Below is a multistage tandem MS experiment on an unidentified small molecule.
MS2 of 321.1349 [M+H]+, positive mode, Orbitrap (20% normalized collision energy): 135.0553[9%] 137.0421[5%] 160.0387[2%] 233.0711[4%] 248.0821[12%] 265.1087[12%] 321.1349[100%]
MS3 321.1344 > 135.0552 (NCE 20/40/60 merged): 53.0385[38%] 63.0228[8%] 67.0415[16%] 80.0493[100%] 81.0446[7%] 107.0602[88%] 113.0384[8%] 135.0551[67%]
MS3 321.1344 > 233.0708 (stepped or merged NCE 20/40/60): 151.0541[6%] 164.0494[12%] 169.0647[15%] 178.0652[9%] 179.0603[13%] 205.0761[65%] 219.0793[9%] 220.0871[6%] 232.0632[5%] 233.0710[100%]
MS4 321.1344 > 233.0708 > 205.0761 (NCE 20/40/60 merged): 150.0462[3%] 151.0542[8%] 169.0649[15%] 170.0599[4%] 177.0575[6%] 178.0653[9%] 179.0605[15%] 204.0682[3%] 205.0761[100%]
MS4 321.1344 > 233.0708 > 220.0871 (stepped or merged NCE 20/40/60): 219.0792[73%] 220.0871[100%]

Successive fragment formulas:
C18H17N4O2+ -(C11H10N2O)-> C7H7N2O+
C18H17N4O2+ -(C3H8N2O)-> C15H9N2O+ -(CO)-> C14H9N2+
What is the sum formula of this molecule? C18H16N4O2. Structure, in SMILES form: N1(C(=O)CC)N=C(c2ccco2)CC1c1ccc2nccnc2c1.
